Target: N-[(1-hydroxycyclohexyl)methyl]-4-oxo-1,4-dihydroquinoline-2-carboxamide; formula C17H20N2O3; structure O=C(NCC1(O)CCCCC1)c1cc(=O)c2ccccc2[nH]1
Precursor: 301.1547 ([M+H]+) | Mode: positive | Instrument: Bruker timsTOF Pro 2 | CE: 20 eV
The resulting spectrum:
95.0864:10 144.0451:4 172.0395:7 189.0666:100 190.0509:3 283.1444:98 301.1545:9
CCS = 176.5
